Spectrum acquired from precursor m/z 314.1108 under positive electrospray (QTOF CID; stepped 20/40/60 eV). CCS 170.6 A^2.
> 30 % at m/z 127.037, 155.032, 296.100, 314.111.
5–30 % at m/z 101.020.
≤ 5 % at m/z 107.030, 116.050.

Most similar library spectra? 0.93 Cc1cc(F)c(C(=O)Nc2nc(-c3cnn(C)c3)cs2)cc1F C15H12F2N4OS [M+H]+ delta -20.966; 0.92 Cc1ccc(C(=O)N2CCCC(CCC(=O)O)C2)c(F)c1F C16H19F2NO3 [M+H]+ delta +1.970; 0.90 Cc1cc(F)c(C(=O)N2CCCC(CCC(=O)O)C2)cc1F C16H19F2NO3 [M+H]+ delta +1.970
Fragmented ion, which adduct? [M+H]+
Candidate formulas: C17H13F2N3O (+2.7 ppm), C17H16FN3S (-4.4 ppm), C11H18ClF2N3O3 (+9.7 ppm); 45 CHNOPSFCl formulas within 10 ppm
Which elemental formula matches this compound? C17H13F2N3O
Parent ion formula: C17H14F2N3O+
Fragment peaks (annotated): 296.100 C17H12F2N3+; 155.032 C8H5F2O+; 127.037 C7H5F2+
Neutral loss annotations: H2O (water) to 296.100
Output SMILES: Cc1cc(F)c(C(=O)Nc2ccccc2-c2ncc[nH]2)cc1F
